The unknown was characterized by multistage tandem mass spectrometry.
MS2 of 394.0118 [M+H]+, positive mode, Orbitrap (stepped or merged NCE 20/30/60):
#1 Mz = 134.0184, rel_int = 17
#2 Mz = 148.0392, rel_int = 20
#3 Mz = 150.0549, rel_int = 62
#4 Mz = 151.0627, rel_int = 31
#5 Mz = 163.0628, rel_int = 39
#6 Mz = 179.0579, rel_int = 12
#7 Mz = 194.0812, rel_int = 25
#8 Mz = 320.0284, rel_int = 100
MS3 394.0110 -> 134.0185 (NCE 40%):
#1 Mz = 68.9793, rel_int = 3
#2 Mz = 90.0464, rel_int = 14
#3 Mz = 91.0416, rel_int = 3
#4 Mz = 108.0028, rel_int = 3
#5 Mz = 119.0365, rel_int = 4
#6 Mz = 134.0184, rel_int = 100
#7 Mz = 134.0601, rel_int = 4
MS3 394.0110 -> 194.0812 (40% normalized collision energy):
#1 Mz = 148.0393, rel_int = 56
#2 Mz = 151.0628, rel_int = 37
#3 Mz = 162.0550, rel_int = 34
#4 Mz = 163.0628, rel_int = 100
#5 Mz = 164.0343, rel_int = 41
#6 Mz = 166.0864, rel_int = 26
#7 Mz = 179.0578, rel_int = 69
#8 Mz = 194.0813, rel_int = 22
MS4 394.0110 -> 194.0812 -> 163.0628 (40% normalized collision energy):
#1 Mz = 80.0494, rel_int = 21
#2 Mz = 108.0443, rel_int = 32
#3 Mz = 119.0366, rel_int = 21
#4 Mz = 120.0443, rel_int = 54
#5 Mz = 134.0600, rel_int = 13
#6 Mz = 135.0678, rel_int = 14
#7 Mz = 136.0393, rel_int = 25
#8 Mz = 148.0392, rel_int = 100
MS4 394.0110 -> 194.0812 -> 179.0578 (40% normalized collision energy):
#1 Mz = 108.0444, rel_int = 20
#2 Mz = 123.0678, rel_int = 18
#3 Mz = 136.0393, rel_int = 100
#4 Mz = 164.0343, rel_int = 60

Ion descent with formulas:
C17H17BrNO3S+ -(C9H11BrNO3)-> C8H6S+
C17H17BrNO3S+ -(C7H5BrS)-> C10H12NO3+ -(CH3O)-> C9H9NO2+
C17H17BrNO3S+ -(C7H5BrS)-> C10H12NO3+ -(CH3)-> C9H9NO3+
formula	C17H16BrNO3S
class	Benzene and substituted derivatives / Methoxybenzenes
smiles	COc1ccc(N2C(=O)CSC2c2cccc(Br)c2)c(OC)c1
